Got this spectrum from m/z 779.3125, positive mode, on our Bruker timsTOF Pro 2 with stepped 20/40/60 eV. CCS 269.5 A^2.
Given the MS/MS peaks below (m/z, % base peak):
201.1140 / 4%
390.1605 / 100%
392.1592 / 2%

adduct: [2M+H]+
formula: C18H23N5O3S
groups: sulfone; urea; benzene ring
smiles: CS(=O)(=O)CC1(CNC(=O)N2CCn3c(nnc3-c3ccccc3)C2)CC1
